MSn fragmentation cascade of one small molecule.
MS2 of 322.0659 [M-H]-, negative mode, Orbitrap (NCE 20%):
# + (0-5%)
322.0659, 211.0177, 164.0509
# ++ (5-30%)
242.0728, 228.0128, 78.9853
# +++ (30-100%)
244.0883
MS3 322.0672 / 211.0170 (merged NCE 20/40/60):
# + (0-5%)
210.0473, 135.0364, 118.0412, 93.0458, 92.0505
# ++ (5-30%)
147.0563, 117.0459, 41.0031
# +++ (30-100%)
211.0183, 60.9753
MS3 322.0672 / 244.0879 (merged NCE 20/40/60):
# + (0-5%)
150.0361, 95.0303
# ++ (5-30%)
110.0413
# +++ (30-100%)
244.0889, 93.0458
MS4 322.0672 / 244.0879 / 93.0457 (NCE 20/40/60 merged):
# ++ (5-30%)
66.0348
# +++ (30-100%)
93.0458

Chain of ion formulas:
C14H13FN3O3S-, minus C6H6FN gives C8H7N2O3S-
C14H13FN3O3S-, minus CH2O2S gives C13H11FN3O-, minus C8H6FNO gives C5H5N2-
formula: C14H14FN3O3S
smiles: c1ccncc1NC(=O)CN(c1cccc(F)c1)S(C)(=O)=O
name: 2-[3-fluoro(methylsulfonyl)anilino]-N-(3-pyridinyl)acetamide
